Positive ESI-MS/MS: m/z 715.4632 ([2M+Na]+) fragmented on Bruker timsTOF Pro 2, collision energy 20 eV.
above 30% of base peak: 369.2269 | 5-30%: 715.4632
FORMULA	C19H30N4O2
PRECURSOR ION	C38H60N8NaO4+
FRAGMENTS	369.2269 C19H30N4NaO2+
